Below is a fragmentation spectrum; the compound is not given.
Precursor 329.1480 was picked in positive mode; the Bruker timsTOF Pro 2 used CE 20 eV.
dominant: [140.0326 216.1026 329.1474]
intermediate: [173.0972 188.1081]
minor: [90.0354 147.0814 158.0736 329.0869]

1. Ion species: [M+H]+
2. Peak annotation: 216.1026 C13H14NO2+, 140.0326 C4H5F3NO+
3. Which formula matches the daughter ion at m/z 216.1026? C13H14NO2+
4. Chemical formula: C16H19F3N2O2
5. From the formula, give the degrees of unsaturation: 7
6. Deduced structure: COc1ccc2c(c1)C1(CC1)CN(C(=O)N(C)CC(F)(F)F)C2
